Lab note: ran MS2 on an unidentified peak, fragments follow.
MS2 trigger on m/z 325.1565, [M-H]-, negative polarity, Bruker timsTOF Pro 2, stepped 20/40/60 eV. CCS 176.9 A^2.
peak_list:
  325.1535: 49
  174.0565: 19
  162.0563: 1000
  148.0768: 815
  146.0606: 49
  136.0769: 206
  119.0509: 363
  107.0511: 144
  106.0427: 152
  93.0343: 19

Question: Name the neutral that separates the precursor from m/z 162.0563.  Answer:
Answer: C10H13NO
Question: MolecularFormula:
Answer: C19H22N2O3
Question: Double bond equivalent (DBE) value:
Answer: 10
Question: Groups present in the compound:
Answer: phenol; methoxy; urea; benzene ring
Question: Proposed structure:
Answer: COc1ccccc1C1CC1NC(=O)NCCc1cccc(O)c1
Question: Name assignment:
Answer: 1-[2-(3-hydroxyphenyl)ethyl]-3-[2-(2-methoxyphenyl)cyclopropyl]urea
